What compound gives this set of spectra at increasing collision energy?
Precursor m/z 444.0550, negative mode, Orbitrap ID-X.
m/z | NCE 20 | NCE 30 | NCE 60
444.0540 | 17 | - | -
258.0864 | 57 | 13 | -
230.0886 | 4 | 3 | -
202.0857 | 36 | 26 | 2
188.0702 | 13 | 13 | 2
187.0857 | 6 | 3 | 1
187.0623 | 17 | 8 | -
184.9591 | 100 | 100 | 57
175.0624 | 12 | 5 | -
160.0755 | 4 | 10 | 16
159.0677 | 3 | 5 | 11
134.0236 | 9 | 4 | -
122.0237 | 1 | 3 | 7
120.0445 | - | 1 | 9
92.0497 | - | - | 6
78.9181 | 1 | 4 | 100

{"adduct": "[M-H]-", "fragments": "258.0864 C13H12N3O3-; 188.0702 C11H10NO2-; 187.0623 C11H9NO2-; 175.0624 C10H9NO2-; 160.0755 C10H10NO-; 78.9181 Br-", "formula": "C20H20BrN3O4", "smiles": "Cc1cc(Br)ccc1OCC(=O)NNC(=O)c1ccc(NC(=O)C2CC2)cc1"}
